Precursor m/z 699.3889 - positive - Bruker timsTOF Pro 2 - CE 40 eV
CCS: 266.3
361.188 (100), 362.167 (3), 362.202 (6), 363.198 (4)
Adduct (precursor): [2M+Na]+. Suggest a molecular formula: C21H26N2O2. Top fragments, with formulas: 361.188 C21H26N2NaO2+.
